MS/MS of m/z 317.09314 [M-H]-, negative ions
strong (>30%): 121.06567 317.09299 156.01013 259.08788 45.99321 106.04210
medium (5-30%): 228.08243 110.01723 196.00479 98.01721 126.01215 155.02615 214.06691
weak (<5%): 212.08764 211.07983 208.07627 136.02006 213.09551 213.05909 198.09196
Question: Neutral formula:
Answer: C16H15FN2O4
Question: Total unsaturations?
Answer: 10
Question: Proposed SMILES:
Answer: CCc1ccc(OCC(=O)Nc2ccc(F)c([N+](=O)[O-])c2)cc1
Question: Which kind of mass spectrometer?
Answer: Orbitrap ID-X, MSn scans merged into one pseudo-MS2
Question: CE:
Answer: NCE 20/30/40/60 merged
